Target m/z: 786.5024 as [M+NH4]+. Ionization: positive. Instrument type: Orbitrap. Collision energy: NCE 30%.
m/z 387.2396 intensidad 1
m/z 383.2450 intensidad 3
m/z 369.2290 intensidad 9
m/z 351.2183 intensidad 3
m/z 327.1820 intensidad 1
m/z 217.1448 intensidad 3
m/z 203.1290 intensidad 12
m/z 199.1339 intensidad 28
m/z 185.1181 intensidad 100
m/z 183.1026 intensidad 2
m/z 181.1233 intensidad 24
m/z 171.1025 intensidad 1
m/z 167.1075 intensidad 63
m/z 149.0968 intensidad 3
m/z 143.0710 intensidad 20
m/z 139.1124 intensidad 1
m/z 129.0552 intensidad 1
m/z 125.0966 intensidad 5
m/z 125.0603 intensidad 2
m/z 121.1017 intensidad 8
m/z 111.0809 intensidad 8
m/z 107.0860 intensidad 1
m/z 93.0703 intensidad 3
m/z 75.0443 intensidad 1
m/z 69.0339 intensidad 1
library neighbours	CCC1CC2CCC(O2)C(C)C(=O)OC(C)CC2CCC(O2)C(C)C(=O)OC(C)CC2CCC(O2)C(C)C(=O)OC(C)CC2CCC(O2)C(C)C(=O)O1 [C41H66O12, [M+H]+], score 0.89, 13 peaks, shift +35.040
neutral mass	768.4660
formula	C41H68O13
fragments	199.1339 C11H19O3+, 185.1181 C10H17O3+, 181.1233 C11H17O2+, 167.1075 C10H15O2+, 143.0710 C7H11O3+
groups	carboxylic acid; ester; alcohol
smiles	CCC(O)CC1CCC(C(C)C(=O)OC(C)CC2CCC(C(C)C(=O)OC(C)CC3CCC(C(C)C(=O)OC(C)CC4CCC(C(C)C(=O)O)O4)O3)O2)O1
